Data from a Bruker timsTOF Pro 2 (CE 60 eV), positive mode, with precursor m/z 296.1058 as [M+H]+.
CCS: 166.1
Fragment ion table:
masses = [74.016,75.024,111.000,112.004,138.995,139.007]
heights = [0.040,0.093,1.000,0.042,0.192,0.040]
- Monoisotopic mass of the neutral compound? 295.0975
- Precursor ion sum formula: C15H19ClNO3+
- Can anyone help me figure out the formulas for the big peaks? 138.995 C7H4ClO+, 111.000 C6H4Cl+, 75.024 C6H3+
- Calculated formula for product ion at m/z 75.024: C6H3+
- What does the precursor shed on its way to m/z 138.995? C8H15NO2
- Formula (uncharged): C15H18ClNO3
- Count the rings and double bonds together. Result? 7
- What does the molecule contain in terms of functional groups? carboxylic acid, amide, benzene ring, piperidine, aryl chloride
- Molecular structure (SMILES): OC(=O)CCC1CCCN(C(=O)c2cccc(Cl)c2)C1
- Proper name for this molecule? 3-[1-(3-chlorobenzoyl)piperidin-3-yl]propanoic acid
